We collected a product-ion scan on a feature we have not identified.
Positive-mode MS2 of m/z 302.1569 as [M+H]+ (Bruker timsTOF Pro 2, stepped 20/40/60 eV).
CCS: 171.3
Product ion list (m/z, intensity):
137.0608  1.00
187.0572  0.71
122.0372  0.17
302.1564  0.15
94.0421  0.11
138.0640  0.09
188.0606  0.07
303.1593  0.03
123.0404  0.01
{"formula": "C15H21F2NO3", "smiles": "COc1cc(CN2CC(C)OC(C)C2)ccc1OC(F)F"}
